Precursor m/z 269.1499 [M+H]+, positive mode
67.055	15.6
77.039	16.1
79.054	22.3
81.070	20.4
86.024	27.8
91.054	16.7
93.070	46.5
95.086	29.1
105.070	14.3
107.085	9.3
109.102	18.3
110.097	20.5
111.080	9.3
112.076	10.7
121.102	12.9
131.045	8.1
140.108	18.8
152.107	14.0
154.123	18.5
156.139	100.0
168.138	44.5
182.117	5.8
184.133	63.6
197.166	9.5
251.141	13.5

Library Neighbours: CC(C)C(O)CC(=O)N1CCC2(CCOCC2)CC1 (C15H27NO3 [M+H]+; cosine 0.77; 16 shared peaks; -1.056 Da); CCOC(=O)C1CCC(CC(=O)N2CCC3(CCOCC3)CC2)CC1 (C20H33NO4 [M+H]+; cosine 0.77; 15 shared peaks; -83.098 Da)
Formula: C13H20N2O4
Fragments: 184.133 C10H18NO2+, 168.138 C10H18NO+, 156.139 C9H18NO+, 110.097 C7H12N+, 95.086 C7H11+, 93.070 C7H9+, 86.024 C3H4NO2+, 79.054 C6H7+
Rdbe: 5
Smiles: O=C1NC(C(=O)N2CCC3(CCOCC3)CC2)CO1
Instrument: Bruker timsTOF Pro 2
Collision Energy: 40 eV
Ccs: 164.1
